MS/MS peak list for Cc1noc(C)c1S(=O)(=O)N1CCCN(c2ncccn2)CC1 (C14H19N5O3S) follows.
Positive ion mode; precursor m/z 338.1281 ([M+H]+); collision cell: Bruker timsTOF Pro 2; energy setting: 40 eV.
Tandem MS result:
Large, 30-100%: 83.0730 [C5H9N+]; 96.0560 [C4H6N3+]; 108.0558 [C5H6N3+]; 110.0715 [C5H8N3+]; 122.0717 [C6H8N3+]; 134.0718 [C7H8N3+]; 136.0873 [C7H10N3+]; 160.0066 [C5H6NO3S+]
CCS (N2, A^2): 169.8
